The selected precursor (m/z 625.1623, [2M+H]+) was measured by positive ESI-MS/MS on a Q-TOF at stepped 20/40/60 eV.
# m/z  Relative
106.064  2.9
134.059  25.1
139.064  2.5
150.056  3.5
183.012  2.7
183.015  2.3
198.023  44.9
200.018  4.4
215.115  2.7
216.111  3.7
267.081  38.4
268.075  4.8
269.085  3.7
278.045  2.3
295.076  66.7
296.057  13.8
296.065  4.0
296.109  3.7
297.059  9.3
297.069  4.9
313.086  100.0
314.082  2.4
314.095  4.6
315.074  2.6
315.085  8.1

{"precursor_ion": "C26H33N4O10S2+", "formula": "C13H16N2O5S", "rdbe": "7", "groups": "carboxylic acid, amide, sulfonamide, benzene ring, pyrrolidine", "smiles": "Cc1ccc(S(=O)(=O)N2CCC(C(=O)O)C2)cc1C(N)=O"}
